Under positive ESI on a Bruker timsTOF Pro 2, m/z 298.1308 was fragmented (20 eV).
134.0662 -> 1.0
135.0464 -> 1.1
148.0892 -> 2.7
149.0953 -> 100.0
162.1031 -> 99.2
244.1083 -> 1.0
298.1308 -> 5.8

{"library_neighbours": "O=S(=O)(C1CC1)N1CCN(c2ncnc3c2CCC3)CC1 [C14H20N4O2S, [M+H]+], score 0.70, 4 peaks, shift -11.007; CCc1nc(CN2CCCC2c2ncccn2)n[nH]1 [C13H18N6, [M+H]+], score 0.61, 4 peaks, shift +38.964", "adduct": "[M+H]+", "neutral_mass": "297.1226", "formula": "C15H15N5O2", "groups": "tertiary amine, furan, pyrimidine", "smiles": "Cc1ncc2c(n1)CN(Cc1nnc(-c3ccco3)o1)CC2", "name": "2-(furan-2-yl)-5-({2-methyl-5H,6H,7H,8H-pyrido[3,4-d]pyrimidin-7-yl}methyl)-1,3,4-oxadiazole"}
